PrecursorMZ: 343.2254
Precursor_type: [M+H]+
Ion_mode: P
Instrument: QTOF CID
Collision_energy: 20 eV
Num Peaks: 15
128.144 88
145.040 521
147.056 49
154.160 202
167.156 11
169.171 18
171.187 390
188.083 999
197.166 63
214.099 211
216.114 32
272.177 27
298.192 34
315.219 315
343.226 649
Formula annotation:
C18H26N6O
Structure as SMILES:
CC(C)(C)CCN1CCN(C(=O)c2ccccc2-n2cnnn2)CC1
